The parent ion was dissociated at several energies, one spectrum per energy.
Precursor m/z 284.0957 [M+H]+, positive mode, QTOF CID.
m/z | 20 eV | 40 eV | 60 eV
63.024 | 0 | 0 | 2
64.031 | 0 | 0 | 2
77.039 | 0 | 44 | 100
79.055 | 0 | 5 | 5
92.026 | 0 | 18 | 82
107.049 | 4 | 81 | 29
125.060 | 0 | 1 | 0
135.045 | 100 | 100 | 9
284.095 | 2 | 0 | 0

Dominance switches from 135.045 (C8H7O2+) to 77.039 (C6H5+) across the collision energy range.
fragments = 135.045 C8H7O2+, 107.049 C7H7O+, 92.026 C6H4O+, 77.039 C6H5+
formula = C13H17NO4S
smiles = COc1cccc(C(=O)NC2CCS(=O)(=O)C2C)c1
